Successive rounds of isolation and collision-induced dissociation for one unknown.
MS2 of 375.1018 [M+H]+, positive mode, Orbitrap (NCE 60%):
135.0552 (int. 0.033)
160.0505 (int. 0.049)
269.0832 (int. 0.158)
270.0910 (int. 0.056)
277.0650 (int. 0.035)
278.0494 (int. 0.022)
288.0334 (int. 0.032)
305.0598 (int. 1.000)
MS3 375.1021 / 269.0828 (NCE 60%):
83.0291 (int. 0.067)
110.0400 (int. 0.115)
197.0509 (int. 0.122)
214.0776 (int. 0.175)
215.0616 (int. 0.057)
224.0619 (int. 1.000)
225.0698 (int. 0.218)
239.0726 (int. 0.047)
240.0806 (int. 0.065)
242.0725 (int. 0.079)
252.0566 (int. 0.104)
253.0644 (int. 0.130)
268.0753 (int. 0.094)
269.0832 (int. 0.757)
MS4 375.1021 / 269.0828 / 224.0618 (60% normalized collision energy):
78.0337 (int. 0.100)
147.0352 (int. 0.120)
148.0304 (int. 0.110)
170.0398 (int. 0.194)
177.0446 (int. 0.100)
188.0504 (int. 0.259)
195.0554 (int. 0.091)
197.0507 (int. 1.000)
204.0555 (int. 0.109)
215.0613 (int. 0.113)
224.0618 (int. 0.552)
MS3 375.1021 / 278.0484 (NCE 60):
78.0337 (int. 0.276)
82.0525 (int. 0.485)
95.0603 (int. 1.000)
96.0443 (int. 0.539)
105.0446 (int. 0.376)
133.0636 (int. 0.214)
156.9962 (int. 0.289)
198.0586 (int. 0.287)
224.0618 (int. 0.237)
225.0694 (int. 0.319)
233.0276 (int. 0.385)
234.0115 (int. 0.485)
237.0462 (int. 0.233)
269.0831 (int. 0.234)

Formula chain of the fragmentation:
C18H17ClFN4O2+, minus C4H7ClO gives C14H10FN4O+, minus CH3NO gives C13H7FN3+
Neutral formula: C18H16ClFN4O2. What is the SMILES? Nc1cc2c(Nc3ccc(F)c(Cl)c3)ncnc2cc1OC1CCOC1.
